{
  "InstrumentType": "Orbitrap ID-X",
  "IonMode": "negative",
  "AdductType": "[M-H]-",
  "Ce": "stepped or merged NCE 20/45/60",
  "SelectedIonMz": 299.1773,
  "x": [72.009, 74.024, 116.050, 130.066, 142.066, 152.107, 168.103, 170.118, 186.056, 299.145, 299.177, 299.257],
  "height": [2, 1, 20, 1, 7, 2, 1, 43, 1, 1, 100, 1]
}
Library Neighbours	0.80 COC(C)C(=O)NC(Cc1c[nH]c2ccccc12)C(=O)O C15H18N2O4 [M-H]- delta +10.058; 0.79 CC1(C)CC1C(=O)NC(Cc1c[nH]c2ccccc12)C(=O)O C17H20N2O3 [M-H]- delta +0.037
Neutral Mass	300.1838
Formula	C18H24N2O2
Smiles	O=C(O)C(Cc1c[nH]c2ccccc12)NCC1CCCCC1
Name	N-(cyclohexylmethyl)tryptophan
